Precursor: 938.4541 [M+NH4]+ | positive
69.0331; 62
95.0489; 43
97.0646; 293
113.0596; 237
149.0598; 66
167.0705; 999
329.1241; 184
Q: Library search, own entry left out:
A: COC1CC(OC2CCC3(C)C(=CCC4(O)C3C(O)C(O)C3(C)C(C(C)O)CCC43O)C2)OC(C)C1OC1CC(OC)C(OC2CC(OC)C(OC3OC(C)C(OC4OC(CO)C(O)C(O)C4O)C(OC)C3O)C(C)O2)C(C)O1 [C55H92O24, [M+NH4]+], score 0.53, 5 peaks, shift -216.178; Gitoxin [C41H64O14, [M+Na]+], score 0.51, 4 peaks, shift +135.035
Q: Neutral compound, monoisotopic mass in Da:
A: 920.4194
Q: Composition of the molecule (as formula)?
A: C50H64O16
Q: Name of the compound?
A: Deschlorothricin
Q: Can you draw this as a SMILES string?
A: COc1cccc(C)c1C(=O)OC1CC(OC2C(O)CC(OC3CCCC4C3C=CC3CCCCC=CC5C=C(C(=O)O)C(C)CC56OC(=O)C(=C6O)OC(=O)C34C)OC2C)OC(C)C1O
Q: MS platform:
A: Orbitrap ID-X
Q: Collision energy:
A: merged NCE 15/20/60
